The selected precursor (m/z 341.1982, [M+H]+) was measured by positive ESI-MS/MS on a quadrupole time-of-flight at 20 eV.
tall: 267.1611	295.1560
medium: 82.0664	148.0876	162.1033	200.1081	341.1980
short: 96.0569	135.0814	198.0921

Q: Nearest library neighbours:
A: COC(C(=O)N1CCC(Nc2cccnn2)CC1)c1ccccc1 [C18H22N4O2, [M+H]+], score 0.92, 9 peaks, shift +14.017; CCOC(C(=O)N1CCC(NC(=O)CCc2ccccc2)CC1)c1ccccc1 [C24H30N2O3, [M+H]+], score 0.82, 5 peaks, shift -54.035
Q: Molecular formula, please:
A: C19H24N4O2
Q: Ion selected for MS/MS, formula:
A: C19H25N4O2+
Q: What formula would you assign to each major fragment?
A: 295.1560 C17H19N4O+, 267.1611 C16H19N4+, 200.1081 C13H14NO+, 162.1033 C9H12N3+, 148.0876 C8H10N3+
Q: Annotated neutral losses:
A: C2H6O (ethanol) to 295.1560
Q: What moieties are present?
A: amide, benzene ring, piperidine
Q: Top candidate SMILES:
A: CCOC(C(=O)N1CCC(Nc2cccnn2)CC1)c1ccccc1
